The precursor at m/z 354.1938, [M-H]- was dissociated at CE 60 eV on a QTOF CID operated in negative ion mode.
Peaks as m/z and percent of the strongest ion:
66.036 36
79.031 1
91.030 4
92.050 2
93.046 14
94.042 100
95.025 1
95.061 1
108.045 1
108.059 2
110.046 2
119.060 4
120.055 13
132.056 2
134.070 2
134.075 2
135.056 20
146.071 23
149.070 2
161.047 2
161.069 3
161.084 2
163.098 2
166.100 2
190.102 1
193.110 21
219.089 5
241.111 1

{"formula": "C19H25N5O2", "smiles": "O=C(NC1CCOCC1Nc1ccncn1)c1cccn1C1CCCC1"}
